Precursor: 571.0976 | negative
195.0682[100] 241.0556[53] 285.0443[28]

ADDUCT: [2M-H]-
FORMULA: C13H10N4O2S
PRECURSOR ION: C26H19N8O4S2-
SMILES: O=C(O)CSc1ccc2nnc(-c3ccccc3)n2n1
INSTRUMENT: Bruker timsTOF Pro 2
COLLISION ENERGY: stepped 20/40/60 eV
CCS: 212.2
